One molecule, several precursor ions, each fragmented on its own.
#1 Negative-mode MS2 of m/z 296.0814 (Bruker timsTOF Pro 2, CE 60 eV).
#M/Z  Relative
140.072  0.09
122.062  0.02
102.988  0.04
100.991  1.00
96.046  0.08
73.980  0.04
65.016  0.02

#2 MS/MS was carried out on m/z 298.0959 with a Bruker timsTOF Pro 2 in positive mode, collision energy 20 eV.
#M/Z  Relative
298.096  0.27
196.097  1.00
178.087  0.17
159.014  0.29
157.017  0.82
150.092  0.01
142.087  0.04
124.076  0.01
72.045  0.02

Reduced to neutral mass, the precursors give 297.0887 from 296.0814 as [M-H]-; 297.0886 from 298.0959 as [M+H]+.
Empirical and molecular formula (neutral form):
C13H16ClN3O3
For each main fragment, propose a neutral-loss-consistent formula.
from the [M-H]- precursor, 140.072 C7H10NO2-, 100.991 C3H2ClN2-, 96.046 C5H6NO-
Please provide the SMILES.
O=C(O)C1CC2CCC1N2C(=O)CCn1cc(Cl)cn1
